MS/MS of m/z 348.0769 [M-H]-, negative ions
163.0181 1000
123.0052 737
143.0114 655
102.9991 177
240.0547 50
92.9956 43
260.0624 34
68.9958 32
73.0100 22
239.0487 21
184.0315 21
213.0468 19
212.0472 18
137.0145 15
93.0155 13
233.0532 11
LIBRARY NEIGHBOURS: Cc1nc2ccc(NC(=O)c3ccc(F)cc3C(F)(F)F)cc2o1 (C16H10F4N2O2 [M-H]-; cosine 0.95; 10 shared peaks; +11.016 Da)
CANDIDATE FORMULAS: C9H13ClF5N7 (+0.2 ppm), C17H11F4N3O (+1.0 ppm), C18H7N9 (+5.0 ppm); 100 CHNOPSFCl formulas within 10 ppm
FORMULA: C17H11F4N3O
SMILES: O=C(Nc1ccnn1-c1ccccc1)c1ccc(F)cc1C(F)(F)F
INSTRUMENT: Bruker timsTOF Pro 2
COLLISION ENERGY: 60 eV
CCS: 171.3
